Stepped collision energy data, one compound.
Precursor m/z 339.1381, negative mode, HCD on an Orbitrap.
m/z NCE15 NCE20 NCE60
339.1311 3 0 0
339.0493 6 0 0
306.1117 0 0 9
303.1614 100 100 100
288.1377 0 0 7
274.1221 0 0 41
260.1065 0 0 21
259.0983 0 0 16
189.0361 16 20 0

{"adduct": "[M+Cl]-", "formula": "C19H20N4", "smiles": "CCCc1nc2c(C)cc(-c3nc4ccccc4n3C)cc2[nH]1"}
